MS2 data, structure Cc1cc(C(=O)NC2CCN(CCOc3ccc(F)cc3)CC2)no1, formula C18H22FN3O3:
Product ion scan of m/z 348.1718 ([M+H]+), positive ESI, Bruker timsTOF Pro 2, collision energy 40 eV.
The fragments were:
DOMINANT (>30%): m/z 83.0730; 96.0811; 111.1046; 168.0824; 222.1296
INTERMEDIATE (5-30%): m/z 82.0653; 97.0782; 110.0967; 139.0559; 153.1028; 165.0663; 265.1350
